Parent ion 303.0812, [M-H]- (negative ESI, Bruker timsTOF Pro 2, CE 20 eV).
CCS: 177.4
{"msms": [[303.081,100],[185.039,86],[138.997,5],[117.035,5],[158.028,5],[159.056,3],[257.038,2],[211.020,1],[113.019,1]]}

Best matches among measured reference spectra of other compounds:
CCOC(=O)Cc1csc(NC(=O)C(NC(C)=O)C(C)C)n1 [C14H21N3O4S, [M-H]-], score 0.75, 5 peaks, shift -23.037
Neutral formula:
C15H16N2O3S
Can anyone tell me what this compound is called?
ethyl 2-[2-(2-phenylacetamido)-1,3-thiazol-4-yl]acetate
Which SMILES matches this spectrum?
CCOC(=O)Cc1csc(NC(=O)Cc2ccccc2)n1
